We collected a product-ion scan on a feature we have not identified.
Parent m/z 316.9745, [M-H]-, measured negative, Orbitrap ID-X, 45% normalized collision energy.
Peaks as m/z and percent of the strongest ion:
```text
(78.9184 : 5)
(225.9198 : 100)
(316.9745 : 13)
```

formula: C14H11BrN2S
rdbe: 10
groups: benzene ring, imidazole, aryl bromide
smiles: S=c1[nH]c2cc(Br)ccc2n1Cc1ccccc1
